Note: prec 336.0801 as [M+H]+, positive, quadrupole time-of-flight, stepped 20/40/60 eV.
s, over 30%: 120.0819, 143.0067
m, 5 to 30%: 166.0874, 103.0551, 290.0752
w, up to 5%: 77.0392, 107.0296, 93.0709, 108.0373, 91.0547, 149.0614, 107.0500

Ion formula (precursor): C17H16ClFNO3+
Annotated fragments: 290.0752 C16H14ClFNO+, 143.0067 C7H5ClF+
Which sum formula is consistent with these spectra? C17H15ClFNO3
Which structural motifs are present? carboxylic acid; amide; benzene ring; aryl fluoride; aryl chloride
Canonical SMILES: O=C(Cc1c(F)cccc1Cl)NC(Cc1ccccc1)C(=O)O
